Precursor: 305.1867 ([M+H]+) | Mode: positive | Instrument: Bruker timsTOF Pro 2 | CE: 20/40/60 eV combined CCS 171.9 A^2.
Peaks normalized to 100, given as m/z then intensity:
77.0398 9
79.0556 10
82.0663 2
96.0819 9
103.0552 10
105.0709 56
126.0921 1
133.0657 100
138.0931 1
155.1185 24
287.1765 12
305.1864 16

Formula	C17H24N2O3
Smiles	CNC(=O)CC1(O)CCCN(C(=O)c2cc(C)ccc2C)C1
